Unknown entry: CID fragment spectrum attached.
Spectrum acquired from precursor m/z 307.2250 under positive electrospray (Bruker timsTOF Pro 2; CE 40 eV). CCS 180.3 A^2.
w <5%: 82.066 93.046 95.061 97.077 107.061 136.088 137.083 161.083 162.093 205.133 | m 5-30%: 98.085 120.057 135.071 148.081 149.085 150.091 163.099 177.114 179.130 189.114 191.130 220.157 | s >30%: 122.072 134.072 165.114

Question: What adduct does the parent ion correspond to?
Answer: [M+H]+
Question: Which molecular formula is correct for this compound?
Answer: C15H26N6O
Question: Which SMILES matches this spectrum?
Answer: N1(CC(=O)NC(C)C)CCN(c2nccnc2N(C)C)CC1
